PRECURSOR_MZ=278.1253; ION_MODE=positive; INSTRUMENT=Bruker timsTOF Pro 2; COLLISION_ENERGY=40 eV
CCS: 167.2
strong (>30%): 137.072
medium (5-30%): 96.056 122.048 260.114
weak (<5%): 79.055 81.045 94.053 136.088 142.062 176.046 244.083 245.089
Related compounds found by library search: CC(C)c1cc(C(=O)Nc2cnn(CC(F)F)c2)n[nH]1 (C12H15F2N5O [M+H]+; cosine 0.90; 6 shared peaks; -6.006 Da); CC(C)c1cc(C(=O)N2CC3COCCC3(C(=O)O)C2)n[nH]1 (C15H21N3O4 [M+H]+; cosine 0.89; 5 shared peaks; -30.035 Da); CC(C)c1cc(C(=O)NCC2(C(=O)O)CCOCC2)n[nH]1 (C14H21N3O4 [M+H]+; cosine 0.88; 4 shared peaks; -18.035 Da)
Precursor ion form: [M+H]+
Give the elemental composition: C12H15N5O3
Rings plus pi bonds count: 8
Best-matching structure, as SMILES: CC(C)c1cc(C(=O)Nc2ccn(CC(=O)O)n2)n[nH]1
Q: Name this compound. 2-{3-[5-(propan-2-yl)-1H-pyrazole-3-amido]-1H-pyrazol-1-yl}acetic acid
